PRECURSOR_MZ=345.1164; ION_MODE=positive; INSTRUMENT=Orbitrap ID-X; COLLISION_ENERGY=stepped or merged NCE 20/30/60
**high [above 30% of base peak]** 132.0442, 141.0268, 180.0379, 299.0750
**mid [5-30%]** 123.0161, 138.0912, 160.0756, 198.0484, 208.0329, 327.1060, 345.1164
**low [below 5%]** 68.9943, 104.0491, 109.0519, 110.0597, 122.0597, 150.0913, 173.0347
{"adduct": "[M+H]+", "neutral_mass": "344.1096", "formula": "C14H15F3N4O3", "precursor_ion": "C14H16F3N4O3+", "fragments": "327.1060 C14H14F3N4O2+; 299.0750 C12H10F3N4O2+; 208.0329 C6H5F3N3O2+; 180.0379 C5H5F3N3O+; 132.0442 C8H6NO+", "smiles": "CCOc1ccccc1NC(=O)Cn1nc(C(F)(F)F)n(C)c1=O"}
